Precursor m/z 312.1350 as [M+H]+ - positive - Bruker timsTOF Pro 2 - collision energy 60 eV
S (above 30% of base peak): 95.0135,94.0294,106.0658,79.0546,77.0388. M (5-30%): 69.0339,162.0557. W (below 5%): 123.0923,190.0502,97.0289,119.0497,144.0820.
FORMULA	C17H17N3O3
SMILES	Cc1cccc(CNC(=O)Cc2nc(-c3ccco3)oc2C)n1
